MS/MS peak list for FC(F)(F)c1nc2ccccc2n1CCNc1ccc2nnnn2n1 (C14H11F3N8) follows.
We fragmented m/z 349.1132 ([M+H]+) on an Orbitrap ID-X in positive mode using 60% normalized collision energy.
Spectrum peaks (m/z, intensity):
[52.018, 390]|[53.039, 359]|[54.034, 516]|[79.029, 1000]|[80.049, 334]|[81.045, 881]|[118.053, 136]|[132.081, 192]|[143.061, 148]|[167.042, 159]|[184.087, 142]|[186.040, 310]|[187.048, 300]|[196.087, 171]|[223.098, 560]
